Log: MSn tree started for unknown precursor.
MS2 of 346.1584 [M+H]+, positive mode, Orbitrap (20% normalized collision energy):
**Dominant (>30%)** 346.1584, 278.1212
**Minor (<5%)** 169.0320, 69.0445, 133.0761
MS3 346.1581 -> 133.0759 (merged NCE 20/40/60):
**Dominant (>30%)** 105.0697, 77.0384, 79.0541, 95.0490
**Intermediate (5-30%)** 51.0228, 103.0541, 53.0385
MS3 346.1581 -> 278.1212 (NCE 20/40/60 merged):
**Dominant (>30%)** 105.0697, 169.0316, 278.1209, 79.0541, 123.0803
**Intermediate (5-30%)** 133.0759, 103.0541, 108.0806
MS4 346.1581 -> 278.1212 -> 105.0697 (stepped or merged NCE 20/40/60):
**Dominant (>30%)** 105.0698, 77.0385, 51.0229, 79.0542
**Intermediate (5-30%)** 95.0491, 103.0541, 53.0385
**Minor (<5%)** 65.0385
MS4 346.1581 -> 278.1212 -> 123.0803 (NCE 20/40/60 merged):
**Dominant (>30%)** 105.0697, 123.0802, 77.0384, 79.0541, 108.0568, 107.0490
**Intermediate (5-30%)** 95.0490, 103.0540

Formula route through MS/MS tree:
C18H24N3O2S+ -(C10H15NO2S)-> C8H9N2+
C18H24N3O2S+ -(C3H4N2)-> C15H20NO2S+ -(C7H11NO2S)-> C8H9+
Question: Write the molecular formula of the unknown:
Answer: C18H23N3O2S
Question: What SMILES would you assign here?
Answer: Cc1ccc(S(=O)(=O)N2C3CCC2CC(n2ccnc2)C3)c(C)c1
